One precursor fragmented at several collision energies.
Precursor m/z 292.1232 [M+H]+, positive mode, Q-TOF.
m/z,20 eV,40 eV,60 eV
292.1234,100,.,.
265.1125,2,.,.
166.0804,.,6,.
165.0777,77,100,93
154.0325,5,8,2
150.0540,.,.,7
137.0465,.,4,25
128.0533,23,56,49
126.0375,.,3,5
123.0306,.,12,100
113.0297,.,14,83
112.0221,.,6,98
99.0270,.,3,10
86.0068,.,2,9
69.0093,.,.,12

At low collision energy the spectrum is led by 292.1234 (C13H18N5OS+); at high energy, 123.0306 (C4H3N4O+) takes over.
Question: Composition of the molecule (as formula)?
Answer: C13H17N5OS
Question: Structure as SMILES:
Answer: CC(C)c1ncsc1C(=O)Nc1nnc2n1CCCC2
